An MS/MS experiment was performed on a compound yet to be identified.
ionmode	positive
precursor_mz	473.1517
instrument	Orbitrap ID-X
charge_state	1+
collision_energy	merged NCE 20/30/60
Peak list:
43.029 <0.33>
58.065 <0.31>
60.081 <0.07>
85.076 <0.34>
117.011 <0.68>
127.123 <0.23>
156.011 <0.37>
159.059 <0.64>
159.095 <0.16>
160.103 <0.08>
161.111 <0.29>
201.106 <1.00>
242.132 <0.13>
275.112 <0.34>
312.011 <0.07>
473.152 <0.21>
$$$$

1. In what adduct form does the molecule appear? [M+H]+
2. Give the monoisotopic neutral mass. 472.1450
3. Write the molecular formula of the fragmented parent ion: C19H29N4O6S2+
4. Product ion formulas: 201.106 C9H17N2OS+; 161.111 C7H17N2S+; 159.059 C6H11N2OS+; 156.011 C6H6NO2S+; 127.123 C7H15N2+; 117.011 C3H5N2OS+; 85.076 C4H9N2+; 58.065 C3H8N+
5. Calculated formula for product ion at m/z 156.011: C6H6NO2S+
6. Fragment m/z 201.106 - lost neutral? C10H12N2O5S
7. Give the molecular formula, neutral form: C19H28N4O6S2
8. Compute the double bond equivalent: 8
9. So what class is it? Lactams / Beta lactams
10. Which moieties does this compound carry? carboxylic acid, ester, amide, lactam, thioether
11. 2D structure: CC(=O)OCC1=C(C(=O)O)N2C(=O)C(NC(=O)CSC(=NC(C)C)NC(C)C)C2SC1
12. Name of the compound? Cefathiamidine
